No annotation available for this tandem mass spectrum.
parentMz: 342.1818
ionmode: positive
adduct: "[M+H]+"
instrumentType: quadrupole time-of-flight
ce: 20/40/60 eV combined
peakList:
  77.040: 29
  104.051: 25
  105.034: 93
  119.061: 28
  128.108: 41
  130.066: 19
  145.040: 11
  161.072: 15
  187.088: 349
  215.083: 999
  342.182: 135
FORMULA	C19H23N3O3
SMILES	O=C(CCCc1nnc(-c2ccccc2)o1)N1CCOC2CCCC21
